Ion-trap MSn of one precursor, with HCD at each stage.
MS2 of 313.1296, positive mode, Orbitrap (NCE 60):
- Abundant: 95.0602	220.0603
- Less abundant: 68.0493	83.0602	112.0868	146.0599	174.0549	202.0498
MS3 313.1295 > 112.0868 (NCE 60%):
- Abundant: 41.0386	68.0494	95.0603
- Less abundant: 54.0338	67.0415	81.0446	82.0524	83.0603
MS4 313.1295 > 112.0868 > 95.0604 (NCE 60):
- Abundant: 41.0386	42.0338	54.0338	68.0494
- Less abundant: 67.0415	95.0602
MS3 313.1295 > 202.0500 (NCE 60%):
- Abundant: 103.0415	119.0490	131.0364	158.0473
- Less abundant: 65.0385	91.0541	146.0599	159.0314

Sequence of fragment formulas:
C16H17N4O3+ -(C11H7NO3)-> C5H10N3+ -(H3N)-> C5H7N2+
C16H17N4O3+ -(C5H9N3)-> C11H8NO3+
Adduct: [M+H]+
Formula: C16H16N4O3
Smiles: COc1ccc2c(=O)c(C(=O)NCCc3cnc[nH]3)c[nH]c2c1
